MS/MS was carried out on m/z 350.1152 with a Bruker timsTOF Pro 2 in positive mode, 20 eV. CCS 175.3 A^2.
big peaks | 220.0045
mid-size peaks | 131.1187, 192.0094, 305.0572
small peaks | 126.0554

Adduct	[M+H]+
Neutral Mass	349.1072
Candidate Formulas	C20H11N7 (+0.9 ppm), C14H18F3N3O2S (+2.1 ppm), C11H20ClN7O2S (-2.4 ppm), C12H23F3NO3PS (-2.6 ppm), C8H19Cl2F2N9 (-8.4 ppm); 89 CHNOPSFCl formulas within 10 ppm
Formula	C14H18F3N3O2S
Precursor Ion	C14H19F3N3O2S+
Fragments	305.0572 C12H12F3N2O2S+; 220.0045 C8H5F3NOS+; 192.0094 C7H5F3NS+; 131.1187 C6H15N2O+
Neutral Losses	C2H7N (dimethylamine or ethylamine) to 305.0572
Smiles	c1nc(SCC(=O)N(CC)CC(=O)NCC)ccc1C(F)(F)F
